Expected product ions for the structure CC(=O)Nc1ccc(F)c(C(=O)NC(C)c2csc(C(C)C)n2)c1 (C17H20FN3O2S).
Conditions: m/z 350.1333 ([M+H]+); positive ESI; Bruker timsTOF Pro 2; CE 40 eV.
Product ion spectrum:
85.011	5,
112.022	3 = C5H6NS+,
138.038	5 = C7H8NS+,
139.046	23 = C7H9NS+,
154.069	100 = C8H12NS+,
156.065	5,
180.046	5 = C9H7FNO2+
